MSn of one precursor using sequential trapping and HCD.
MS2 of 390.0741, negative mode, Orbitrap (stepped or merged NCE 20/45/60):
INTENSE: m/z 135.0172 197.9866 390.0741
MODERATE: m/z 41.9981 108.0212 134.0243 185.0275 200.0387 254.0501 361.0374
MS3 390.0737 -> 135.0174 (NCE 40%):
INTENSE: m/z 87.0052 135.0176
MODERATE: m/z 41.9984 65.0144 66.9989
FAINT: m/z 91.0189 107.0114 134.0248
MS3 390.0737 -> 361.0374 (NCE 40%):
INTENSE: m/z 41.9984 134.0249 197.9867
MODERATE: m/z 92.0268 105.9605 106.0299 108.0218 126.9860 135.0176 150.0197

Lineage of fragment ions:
C15H15F3N3O4S- -(C11H13NO4S)-> C4H2F3N2-
C15H15F3N3O4S- -(C2H5)-> C13H10F3N3O4S-
Fragmented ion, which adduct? [M-H]-. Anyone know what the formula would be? C15H16F3N3O4S. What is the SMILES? CCOc1cccc(S(=O)(=O)NC(=O)C(C)n2ccc(C(F)(F)F)n2)c1.
